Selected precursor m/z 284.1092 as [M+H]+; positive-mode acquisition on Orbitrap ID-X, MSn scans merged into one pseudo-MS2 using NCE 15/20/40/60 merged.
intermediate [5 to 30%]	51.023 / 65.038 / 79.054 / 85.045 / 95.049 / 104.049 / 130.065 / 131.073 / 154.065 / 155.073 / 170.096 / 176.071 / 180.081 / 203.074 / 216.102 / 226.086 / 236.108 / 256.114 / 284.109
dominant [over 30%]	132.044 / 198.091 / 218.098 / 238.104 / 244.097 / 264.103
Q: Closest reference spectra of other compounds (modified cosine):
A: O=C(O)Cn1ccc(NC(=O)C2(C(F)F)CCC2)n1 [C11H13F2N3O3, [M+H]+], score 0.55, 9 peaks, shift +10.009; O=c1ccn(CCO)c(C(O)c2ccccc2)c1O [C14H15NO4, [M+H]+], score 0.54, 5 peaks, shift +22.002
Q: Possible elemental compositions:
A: C14H15F2NO3 (-0.3 ppm), C11H20Cl2FN3 (+0.3 ppm), C10H14FN7S (+1.3 ppm), C9H16ClF2N5O (+2.8 ppm), C17H14FNO2 (+3.8 ppm); 16 CHNOPSFCl formulas within 5 ppm
Q: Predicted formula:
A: C14H15F2NO3
Q: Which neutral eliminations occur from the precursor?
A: FH (hydrogen fluoride) to 264.103; CH2O2 (formic acid (or H2O + CO)) to 238.104
Q: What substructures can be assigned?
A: carboxylic acid, amide, benzene ring
Q: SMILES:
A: CC(F)(F)C1(C(=O)Nc2cccc(CC(=O)O)c2)CC1
